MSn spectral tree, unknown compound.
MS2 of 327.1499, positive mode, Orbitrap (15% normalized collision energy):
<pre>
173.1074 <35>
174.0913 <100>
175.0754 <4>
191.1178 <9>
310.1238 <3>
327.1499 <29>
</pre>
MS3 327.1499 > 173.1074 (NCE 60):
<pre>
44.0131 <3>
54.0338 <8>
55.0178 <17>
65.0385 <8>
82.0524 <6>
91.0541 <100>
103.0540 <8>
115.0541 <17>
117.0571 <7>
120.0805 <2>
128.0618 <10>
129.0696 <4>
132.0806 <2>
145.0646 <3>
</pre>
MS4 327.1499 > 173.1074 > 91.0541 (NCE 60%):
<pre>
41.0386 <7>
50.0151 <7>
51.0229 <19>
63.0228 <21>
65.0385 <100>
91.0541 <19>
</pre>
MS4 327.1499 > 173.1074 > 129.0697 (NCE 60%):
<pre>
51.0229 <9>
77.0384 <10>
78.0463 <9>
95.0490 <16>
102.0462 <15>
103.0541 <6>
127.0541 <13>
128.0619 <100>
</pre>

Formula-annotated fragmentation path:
C19H20FN2O2+ -(C8H7FO2)-> C11H13N2+ -(C4H6N2)-> C7H7+
C19H20FN2O2+ -(C8H7FO2)-> C11H13N2+ -(CH4N2)-> C10H9+
1. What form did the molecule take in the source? [M+H]+
2. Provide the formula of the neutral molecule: C19H19FN2O2
3. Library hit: rac-2-(3-fluorophenyl)-N-[(2R,3S)-6-oxo-2-phenylpiperidin-3-yl]acetamide
4. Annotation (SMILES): O=C(Cc1cccc(F)c1)NC1CCC(=O)NC1c1ccccc1
